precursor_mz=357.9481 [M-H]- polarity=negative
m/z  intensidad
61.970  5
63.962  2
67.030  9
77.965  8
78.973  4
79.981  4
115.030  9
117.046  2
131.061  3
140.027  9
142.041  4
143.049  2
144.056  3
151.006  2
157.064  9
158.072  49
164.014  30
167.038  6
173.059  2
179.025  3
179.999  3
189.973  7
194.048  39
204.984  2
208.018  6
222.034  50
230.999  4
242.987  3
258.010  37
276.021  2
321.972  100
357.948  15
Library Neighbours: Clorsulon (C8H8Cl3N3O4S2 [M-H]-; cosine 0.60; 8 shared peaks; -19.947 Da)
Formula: C9H11Cl2N3O4S2
Class: Organoheterocyclic compounds > Thiadiazines > Benzothiadiazines
Name: methyclothiazide
Smiles: CN1C(CCl)Nc2cc(Cl)c(S(N)(=O)=O)cc2S1(=O)=O
Instrument: Orbitrap ID-X, MSn scans merged into one pseudo-MS2
Collision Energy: NCE 20/30/40/60 merged
